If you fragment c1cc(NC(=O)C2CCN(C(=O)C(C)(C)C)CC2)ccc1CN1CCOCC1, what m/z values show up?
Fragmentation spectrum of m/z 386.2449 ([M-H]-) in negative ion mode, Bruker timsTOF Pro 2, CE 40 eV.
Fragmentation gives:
STRONG [> 30 %]: 386.2474 [C22H32N3O3-]; 100.0774 [C5H10NO-]; 191.1193 [C11H15N2O-]; 168.1397 [C10H18NO-]; 300.1856 [C18H24N2O2-]; 285.1608 [C17H21N2O2-]; 166.1236 [C10H16NO-]
MEDIUM [5–30 %]: 194.1185 [C11H16NO2-]; 104.0512 [C7H6N-]; 93.0354 [C6H5O-]
WEAK [≤ 5 %]: 150.1275 [C10H16N-]; 132.0480 [C8H6NO-]
